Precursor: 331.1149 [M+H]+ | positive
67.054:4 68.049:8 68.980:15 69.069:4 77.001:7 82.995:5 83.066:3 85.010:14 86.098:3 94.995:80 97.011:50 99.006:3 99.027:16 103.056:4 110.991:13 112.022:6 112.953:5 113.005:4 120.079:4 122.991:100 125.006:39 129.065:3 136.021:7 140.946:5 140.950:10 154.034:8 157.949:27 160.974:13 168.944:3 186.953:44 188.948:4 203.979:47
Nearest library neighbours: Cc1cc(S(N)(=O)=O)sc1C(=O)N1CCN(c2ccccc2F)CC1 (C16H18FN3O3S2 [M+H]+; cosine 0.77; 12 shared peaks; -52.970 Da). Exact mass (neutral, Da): 330.1072. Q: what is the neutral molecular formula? C14H22N2O3S2. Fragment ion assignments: 122.991 C6H3OS+, 97.011 C5H5S+, 94.995 C5H3S+. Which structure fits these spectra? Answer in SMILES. Cc1cc(S(N)(=O)=O)sc1C(=O)N(C)CC1CCCCC1. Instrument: Bruker timsTOF Pro 2. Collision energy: 60 eV. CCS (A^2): 179.6.
